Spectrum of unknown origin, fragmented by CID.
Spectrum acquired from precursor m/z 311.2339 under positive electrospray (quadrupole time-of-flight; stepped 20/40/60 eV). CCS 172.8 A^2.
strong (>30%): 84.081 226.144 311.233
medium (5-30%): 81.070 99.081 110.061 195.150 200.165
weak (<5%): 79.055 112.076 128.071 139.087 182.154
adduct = [M+H]+
formula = C17H30N2O3
smiles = O=C(NCCC1CC1)N1CCC(OCC2CCCCO2)CC1
